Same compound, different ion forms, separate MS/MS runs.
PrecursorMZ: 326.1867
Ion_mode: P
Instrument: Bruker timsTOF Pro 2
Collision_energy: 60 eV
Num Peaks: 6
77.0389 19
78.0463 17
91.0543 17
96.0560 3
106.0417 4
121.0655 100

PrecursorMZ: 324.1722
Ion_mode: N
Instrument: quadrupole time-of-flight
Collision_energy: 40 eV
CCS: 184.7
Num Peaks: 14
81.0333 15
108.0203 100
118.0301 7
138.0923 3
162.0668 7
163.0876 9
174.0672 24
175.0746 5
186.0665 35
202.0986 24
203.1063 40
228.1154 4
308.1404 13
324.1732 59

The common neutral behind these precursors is 325.1794 from 326.1867 as [M+H]+; 325.1795 from 324.1722 as [M-H]-.
Write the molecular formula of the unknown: C19H23N3O2. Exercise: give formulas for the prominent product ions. from the [M-H]- precursor, 308.1404 C18H18N3O2-, 202.0986 C11H12N3O-, 186.0665 C10H8N3O-, 174.0672 C9H8N3O-, 108.0203 C4H2N3O-. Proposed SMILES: COc1ccc(Cn2nccc2NC(=O)C2CC3CCC2C3)cc1. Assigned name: N-{1-[(4-methoxyphenyl)methyl]-1H-pyrazol-5-yl}bicyclo[2.2.1]heptane-2-carboxamide.
